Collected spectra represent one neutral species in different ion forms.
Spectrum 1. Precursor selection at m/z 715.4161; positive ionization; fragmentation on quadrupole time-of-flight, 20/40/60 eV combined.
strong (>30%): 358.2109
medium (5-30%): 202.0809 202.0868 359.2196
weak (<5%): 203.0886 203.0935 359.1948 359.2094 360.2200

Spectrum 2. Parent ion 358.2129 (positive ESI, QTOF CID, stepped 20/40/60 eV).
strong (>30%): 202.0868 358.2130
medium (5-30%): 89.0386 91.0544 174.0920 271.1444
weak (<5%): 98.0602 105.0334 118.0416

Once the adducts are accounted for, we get 357.2044 from 715.4161 as [2M+H]+; 357.2056 from 358.2129 as [M+H]+.
Formula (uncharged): C20H27N3O3. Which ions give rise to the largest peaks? from the [M+H]+ precursor, 271.1444 C16H19N2O2+, 202.0868 C12H12NO2+, 174.0920 C11H12NO+, 91.0544 C7H7+, 89.0386 C7H5+. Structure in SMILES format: O=C1CCCN1Cc1ccc(C(=O)N2CCC(N3CCOCC3)C2)cc1.
